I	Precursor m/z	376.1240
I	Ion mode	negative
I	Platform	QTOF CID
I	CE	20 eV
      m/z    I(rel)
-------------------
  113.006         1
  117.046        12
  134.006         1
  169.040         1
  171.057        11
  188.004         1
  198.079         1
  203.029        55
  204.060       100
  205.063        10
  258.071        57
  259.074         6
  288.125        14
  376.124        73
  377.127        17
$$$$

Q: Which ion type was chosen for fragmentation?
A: [M-H]-
Q: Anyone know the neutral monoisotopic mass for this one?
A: 377.1310
Q: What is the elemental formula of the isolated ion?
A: C20H18N5OS-
Q: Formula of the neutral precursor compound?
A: C20H19N5OS
Q: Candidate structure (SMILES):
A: Cc1nnc(SC(C)C(=O)Nc2cccc(C#N)c2)n1Cc1ccccc1
Q: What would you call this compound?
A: 2-[(4-benzyl-5-methyl-4H-1,2,4-triazol-3-yl)sulfanyl]-N-(3-cyanophenyl)propanamide
